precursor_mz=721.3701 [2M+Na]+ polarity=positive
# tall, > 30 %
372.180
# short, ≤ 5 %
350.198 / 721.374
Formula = C20H23N5O
Instrument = Bruker timsTOF Pro 2
Collision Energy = stepped 20/40/60 eV
Ccs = 272.8
